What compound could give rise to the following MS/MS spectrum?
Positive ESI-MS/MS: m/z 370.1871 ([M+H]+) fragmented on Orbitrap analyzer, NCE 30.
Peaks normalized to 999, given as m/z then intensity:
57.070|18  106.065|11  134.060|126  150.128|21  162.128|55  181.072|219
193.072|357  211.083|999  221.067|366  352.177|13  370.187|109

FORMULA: C19H23N5O3
CLASS: Imidazopyrimidines / Purines and purine derivatives
SMILES: CCC(C)c1ccc(NC(=O)Cn2cnc3c2c(=O)n(C)c(=O)n3C)cc1
